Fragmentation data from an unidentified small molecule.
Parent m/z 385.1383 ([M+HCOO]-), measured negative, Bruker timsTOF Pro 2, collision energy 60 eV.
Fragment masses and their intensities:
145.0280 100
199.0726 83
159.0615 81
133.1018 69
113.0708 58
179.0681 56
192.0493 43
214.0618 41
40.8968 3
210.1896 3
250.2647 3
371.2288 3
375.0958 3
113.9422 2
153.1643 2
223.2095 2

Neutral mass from [M+HCOO]-: 385.1383 - 44.9982 = 340.1401 Da.
Mass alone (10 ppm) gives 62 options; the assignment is C17H19F3N2O2, error +0.7 ppm, RDBE 8.
Main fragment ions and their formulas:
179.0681 C11H9F2-, loss of C7H11FN2O4
159.0615 C11H8F-, loss of C7H12F2N2O4
145.0280 C7H4F3-, loss of C11H16N2O4
133.1018 C10H13-, loss of C8H7F3N2O4
113.0708 C5H9N2O-, loss of C13H11F3O3
Formula C17H19F3N2O2 - structure CNC(=O)C1CN(C(=O)C2(Cc3ccc(C(F)(F)F)cc3)CC2)C1.
